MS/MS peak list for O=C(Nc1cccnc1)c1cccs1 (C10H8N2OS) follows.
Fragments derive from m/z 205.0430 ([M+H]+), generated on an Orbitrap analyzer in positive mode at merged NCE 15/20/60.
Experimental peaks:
> 30 %:
110.9898 [C5H3OS+], 205.0433 [C10H9N2OS+]
5–30 %:
95.0602 [C5H7N2+], 96.0442, 121.0395 [C6H5N2O+]
